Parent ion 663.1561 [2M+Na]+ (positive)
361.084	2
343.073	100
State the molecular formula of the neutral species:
C15H16N2O4S
Instrument:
Bruker timsTOF Pro 2
CE:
stepped 20/40/60 eV
Collision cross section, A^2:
271.2
